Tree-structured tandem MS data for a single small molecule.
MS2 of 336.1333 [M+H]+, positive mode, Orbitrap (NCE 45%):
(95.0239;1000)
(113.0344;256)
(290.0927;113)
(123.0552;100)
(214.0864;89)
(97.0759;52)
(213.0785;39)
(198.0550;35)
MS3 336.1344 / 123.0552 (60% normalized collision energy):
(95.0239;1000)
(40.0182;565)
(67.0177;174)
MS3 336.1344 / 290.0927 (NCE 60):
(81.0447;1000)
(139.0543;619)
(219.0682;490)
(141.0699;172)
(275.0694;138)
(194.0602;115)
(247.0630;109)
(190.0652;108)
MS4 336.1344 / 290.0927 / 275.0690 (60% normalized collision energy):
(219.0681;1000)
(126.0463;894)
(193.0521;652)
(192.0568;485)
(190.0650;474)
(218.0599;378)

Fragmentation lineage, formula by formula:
C19H18N3O3+, minus C13H11NO2 gives C6H7N2O+
C19H18N3O3+, minus C2H6O gives C17H12N3O2+, minus CH3 gives C16H9N3O2+
1. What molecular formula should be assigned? C19H17N3O3
2. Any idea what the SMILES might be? CCn1nccc1C(=O)Nc1cc2oc3ccccc3c2cc1OC
